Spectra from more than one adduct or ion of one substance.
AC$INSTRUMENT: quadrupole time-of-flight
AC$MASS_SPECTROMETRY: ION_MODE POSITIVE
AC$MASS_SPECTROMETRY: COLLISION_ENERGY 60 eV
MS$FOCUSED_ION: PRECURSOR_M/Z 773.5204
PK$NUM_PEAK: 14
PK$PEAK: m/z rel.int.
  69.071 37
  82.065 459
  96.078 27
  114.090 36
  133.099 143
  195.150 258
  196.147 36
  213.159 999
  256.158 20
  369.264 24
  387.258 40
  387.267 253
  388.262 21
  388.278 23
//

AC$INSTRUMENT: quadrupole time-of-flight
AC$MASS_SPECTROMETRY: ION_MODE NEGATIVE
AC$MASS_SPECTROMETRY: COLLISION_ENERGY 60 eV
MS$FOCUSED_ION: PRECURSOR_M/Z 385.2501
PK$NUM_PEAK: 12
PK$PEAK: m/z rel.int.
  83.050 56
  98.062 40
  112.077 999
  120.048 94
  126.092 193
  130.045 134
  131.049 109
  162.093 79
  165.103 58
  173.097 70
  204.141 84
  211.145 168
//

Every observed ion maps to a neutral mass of 386.2566 from 773.5204 as [2M+H]+; 386.2574 from 385.2501 as [M-H]-.
Which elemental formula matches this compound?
C23H34N2O3
Which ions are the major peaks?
from the [M-H]- precursor, 211.145 C11H19N2O2-, 204.141 C13H18NO-, 131.049 C9H7O-, 126.092 C7H12NO-, 112.077 C6H10NO-
Proposed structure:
CC(C)C(CC(=O)N1CCC(O)(CNC(=O)C2(C)CCC2)C1)c1ccccc1
